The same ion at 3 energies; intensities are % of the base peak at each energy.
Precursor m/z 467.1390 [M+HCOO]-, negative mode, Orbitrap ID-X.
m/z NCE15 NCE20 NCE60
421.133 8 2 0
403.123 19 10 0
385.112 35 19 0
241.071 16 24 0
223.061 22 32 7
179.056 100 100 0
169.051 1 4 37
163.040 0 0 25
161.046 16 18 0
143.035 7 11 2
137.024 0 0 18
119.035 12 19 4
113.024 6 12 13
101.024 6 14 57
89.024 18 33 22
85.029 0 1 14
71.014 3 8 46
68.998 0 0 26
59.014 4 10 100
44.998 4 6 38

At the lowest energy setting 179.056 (C6H11O6-) is the base peak; at the highest, 59.014 (C2H3O2-) is.
Annotated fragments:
403.123 C17H23O11-; 385.112 C17H21O10-; 241.071 C11H13O6-; 223.061 C11H11O5-; 179.056 C6H11O6-; 169.051 C8H9O4-; 163.040 C9H7O3-; 161.046 C6H9O5-
Based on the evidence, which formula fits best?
C17H26O12
Predicted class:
Prenol lipids / Terpene glycosides
Assigned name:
Lamiide
Propose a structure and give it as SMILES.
COC(=O)C1=COC(OC2OC(CO)C(O)C(O)C2O)C2C1(O)CC(O)C2(C)O
